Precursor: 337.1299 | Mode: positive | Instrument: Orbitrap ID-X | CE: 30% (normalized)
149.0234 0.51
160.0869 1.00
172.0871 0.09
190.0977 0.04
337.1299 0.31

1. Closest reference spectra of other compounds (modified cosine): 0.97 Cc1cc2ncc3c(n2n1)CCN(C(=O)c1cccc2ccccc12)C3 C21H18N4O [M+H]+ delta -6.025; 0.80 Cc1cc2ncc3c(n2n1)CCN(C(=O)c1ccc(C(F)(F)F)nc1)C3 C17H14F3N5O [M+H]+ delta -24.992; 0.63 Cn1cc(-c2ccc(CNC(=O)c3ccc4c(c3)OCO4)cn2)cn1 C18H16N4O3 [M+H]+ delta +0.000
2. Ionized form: [M+H]+
3. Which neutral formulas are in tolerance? C18H16N4O3 (+1.1 ppm), C15H17FN4O4 (-2.3 ppm), C15H23ClF2N2S (-3.7 ppm), C8H23ClFN6O3P (-4.6 ppm); 32 CHNOPSFCl formulas within 5 ppm
4. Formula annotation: C18H16N4O3
5. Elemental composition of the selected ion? C18H17N4O3+
6. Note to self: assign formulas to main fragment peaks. 172.0871 C10H10N3+; 160.0869 C9H10N3+; 149.0234 C8H5O3+
7. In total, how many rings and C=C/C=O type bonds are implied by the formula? 13
8. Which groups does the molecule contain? amide; benzene ring; pyrazole; pyrimidine
9. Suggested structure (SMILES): O1COc2ccc(C(=O)N3CCc4c(cnc5cc(C)nn45)C3)cc21
